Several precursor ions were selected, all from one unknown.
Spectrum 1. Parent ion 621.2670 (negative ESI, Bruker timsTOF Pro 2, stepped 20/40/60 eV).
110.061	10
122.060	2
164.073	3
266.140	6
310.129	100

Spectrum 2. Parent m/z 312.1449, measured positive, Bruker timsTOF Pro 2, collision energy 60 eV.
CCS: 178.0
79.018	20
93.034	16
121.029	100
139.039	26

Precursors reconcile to 311.1371 from 621.2670 as [2M-H]-, 311.1376 from 312.1449 as [M+H]+.
Predicted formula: C15H21NO6. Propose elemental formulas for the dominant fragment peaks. from the [M+H]+ precursor, 139.039 C7H7O3+; 121.029 C7H5O2+; 93.034 C6H5O+; 79.018 C5H3O+. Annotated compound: 2-methyl-5-({3-[(oxolan-2-yl)methoxy]propanamido}methyl)furan-3-carboxylic acid. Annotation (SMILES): Cc1oc(CNC(=O)CCOCC2CCCO2)cc1C(=O)O.
